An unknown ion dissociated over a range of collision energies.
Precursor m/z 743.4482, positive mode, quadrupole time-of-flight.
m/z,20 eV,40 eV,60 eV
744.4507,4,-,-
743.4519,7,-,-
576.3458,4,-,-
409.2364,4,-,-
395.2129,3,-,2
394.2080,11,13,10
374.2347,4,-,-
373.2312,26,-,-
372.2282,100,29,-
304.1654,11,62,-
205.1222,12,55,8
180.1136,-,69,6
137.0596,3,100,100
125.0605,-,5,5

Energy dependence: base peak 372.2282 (C21H30N3O3+) at low CE -> 137.0596 (C8H9O2+) at high CE.
1. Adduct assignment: [2M+H]+
2. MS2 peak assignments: 372.2282 C21H30N3O3+, 304.1654 C16H22N3O3+, 205.1222 C13H17O2+, 180.1136 C9H14N3O+, 137.0596 C8H9O2+
3. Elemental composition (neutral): C21H29N3O3
4. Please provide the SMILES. c1(OC2CCCC2)ccc(CNC(=O)NC2CCCCC2C#N)cc1OC
